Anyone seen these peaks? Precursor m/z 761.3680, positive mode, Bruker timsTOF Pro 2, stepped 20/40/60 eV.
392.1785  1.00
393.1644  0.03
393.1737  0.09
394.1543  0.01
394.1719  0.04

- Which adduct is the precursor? [2M+Na]+
- Empirical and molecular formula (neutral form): C21H27N3OS
